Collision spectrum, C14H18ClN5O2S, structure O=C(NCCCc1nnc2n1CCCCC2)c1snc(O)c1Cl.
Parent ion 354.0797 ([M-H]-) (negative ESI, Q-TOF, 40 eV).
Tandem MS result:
90.941 17
96.999 9
97.970 6 C3NOS-
132.939 19 C3ClNOS-
139.969 7
220.082 2
247.103 54
354.081 100 C14H17ClN5O2S-
Ion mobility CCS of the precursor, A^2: 178.9
